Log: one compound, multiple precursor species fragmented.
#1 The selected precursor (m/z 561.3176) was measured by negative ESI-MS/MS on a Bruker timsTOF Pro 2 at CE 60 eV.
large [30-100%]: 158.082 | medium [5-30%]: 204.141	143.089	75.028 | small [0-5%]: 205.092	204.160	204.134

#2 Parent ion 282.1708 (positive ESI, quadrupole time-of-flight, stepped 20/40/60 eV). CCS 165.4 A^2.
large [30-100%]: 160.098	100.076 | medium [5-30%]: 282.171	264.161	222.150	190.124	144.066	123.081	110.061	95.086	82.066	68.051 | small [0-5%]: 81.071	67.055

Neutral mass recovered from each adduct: 281.1624 from 561.3176 as [2M-H]-; 281.1635 from 282.1708 as [M+H]+.
Empirical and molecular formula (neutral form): C15H23NO4
Major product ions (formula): from the [2M-H]- precursor, 204.141 C13H18NO-; 158.082 C7H12NO3-
Compound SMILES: COC1CC(CC(=O)O)N(C(=O)CC2=CCCCC2)C1
